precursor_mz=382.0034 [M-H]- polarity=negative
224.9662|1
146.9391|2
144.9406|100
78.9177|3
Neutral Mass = 383.0117
Formula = C14H14BrN3O5
Fragments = 144.9406 C3H2BrN2-, 78.9177 Br-
Smiles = O=C(O)C1CN(C(=O)c2ccc(Cn3cc(Br)cn3)o2)CCO1
Instrument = Bruker timsTOF Pro 2
Collision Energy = 40 eV
Ccs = 185.6
